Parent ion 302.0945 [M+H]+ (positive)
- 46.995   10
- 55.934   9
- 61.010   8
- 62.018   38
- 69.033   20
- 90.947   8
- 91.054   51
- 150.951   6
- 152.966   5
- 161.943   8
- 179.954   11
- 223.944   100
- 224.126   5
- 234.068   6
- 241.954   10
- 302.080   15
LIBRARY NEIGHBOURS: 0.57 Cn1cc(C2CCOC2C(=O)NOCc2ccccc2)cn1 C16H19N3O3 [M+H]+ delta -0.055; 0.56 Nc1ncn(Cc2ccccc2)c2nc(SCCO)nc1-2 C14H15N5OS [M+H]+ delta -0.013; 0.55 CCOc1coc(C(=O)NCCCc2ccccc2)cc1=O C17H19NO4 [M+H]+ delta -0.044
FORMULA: C17H16ClNO2
FRAGMENTS: 234.068 C13H13ClNO+, 91.054 C7H7+, 69.033 C4H5O+
GROUPS: amide; benzene ring; aryl chloride
SMILES: O=C(Nc1cc(Cl)ccc1OCc1ccccc1)C1CC1
INSTRUMENT: Orbitrap ID-X
COLLISION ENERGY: NCE 15/20/60 merged
